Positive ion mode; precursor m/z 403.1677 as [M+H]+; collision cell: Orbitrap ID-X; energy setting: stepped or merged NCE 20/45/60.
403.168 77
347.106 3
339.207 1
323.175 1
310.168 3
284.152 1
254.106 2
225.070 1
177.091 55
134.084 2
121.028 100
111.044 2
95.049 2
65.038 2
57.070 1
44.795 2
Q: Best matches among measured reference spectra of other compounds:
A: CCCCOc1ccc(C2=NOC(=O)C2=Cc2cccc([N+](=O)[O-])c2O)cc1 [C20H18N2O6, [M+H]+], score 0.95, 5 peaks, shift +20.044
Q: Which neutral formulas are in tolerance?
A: C21H26N2O4S (-2.2 ppm), C21H23FN2O5 (+3.3 ppm), C13H25ClF6N4O (-4.2 ppm); 69 CHNOPSFCl formulas within 5 ppm
Q: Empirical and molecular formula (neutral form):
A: C21H26N2O4S
Q: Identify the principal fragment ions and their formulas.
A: 177.091 C11H13O2+; 121.028 C7H5O2+
Q: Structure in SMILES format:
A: CCCCOc1ccc(C(=O)Nc2ccc(N3CCCCS3(=O)=O)cc2)cc1
